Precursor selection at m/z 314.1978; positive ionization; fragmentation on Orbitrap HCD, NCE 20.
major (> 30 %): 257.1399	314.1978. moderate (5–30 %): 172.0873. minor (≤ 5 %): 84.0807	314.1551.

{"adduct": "[M+H]+", "formula": "C17H23N5O", "smiles": "CN1CCN(c2nc3ccccc3nc2N2CCOCC2)CC1"}
